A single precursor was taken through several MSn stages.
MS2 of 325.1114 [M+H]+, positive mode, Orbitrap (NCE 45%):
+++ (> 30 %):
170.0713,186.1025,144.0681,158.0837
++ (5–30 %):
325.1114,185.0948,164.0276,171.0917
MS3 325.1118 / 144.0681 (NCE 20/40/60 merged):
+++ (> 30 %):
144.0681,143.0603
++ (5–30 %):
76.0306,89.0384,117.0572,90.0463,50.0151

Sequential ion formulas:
C17H17N4OS+, minus C8H9N2OS gives C9H8N2+
- Proposed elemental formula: C17H16N4OS
- Connectivity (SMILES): CC(=NNC(=O)Cc1cccs1)c1ccc(-n2ccnc2)cc1
